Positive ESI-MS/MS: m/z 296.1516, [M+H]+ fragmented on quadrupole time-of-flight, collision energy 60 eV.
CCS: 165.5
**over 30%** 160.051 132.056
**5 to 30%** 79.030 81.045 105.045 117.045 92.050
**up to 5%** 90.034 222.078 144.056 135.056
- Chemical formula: C16H17N5O
- SMILES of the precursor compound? c12ccccc1n(C(C)(C)C)c(NC(=O)c1cnccn1)n2
